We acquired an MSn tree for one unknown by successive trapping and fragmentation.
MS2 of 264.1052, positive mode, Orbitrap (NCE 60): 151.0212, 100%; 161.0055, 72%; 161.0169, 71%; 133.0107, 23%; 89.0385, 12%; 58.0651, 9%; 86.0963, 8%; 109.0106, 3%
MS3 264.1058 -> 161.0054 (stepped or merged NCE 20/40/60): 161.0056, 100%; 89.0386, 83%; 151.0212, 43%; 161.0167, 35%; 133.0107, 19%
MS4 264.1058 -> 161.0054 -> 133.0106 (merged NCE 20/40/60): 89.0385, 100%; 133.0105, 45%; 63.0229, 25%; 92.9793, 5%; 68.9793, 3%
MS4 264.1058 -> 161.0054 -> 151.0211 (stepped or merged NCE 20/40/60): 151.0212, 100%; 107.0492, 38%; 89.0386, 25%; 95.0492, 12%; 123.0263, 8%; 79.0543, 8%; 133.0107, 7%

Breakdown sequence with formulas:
C14H18NO2S+ -(C5H13NO)-> C9H5OS+ -(CO)-> C8H5S+
{"adduct": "[M+H]+", "formula": "C14H17NO2S", "smiles": "CCN(CC(C)O)C(=O)c1ccc2sccc2c1"}
